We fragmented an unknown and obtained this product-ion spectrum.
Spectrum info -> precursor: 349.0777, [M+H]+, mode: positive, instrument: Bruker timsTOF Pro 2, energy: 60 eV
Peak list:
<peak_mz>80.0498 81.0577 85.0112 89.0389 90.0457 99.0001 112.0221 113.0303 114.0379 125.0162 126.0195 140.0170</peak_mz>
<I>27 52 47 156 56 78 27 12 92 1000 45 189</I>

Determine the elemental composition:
C17H17ClN2O2S
Predicted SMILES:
Cc1cc(NC(=O)C2CC2)sc1C(=O)NCc1ccccc1Cl
